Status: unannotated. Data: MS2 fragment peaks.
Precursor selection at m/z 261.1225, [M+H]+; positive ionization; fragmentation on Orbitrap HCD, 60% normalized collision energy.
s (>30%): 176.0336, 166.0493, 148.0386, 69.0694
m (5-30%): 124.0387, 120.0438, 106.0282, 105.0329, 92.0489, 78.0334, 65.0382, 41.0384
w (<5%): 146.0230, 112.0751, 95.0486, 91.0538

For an [M+H]+ ion, the uncharged species has mass 261.1225 - 1.0073 = 260.1152 Da.
There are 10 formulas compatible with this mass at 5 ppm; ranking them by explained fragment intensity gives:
C14H16N2O3 -3.3 ppm, 100%
C7H13FN8O2 +2.6 ppm, 60%
C8H17N6O2P +0.6 ppm, 49%
C6H18ClFN6O2 -4.4 ppm, 42%
C9H17ClN6O -0.1 ppm, 32%
C14H16N2O3 explains the most fragment signal, so it is taken as the formula (-3.3 ppm, 8 rings plus double bonds).
Annotated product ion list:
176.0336 C9H6NO3+, loss of piperidine (C5H11N)
148.0386 C8H6NO2+, loss of C6H11NO
106.0282 C6H4NO+, loss of C8H13NO2
105.0329 C7H5O+, loss of C7H12N2O2; benzoyl
92.0489 C6H6N+, loss of C8H11NO3
69.0694 C5H9+, loss of C9H8N2O3
41.0384 C3H5+, loss of C11H12N2O3
These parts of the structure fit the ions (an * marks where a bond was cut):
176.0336 *C(=O)c1ccc2c(c1)NC(=O)CO2
148.0386 *c1ccc2c(c1)NC(=O)CO2
69.0694 *CCCCC*
Taken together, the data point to O=C1COc2ccc(C(=O)N3CCCCC3)cc2N1 (C14H16N2O3).
